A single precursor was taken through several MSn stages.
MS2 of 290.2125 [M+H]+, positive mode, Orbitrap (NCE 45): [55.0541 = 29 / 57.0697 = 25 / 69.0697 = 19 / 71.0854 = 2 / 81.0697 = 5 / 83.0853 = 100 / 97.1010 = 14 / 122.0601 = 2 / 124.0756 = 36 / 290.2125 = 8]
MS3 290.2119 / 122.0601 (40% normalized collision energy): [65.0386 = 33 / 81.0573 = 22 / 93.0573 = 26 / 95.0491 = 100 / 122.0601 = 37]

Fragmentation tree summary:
C18H28NO2+, minus C11H20O gives C7H8NO+
{"formula": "C18H27NO2", "smiles": "COc1ccc(NC(=O)C2CC(C)CCC2C(C)C)cc1"}
